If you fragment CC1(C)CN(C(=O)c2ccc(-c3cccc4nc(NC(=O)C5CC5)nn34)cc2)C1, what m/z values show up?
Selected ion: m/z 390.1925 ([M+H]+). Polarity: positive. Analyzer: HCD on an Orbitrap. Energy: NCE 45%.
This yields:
322.166 | 100
305.104 | 32
372.182 | 31
390.193 | 16
323.114 | 14
237.077 | 11
266.104 | 10
287.093 | 9
316.119 | 8
334.130 | 3
209.082 | 2
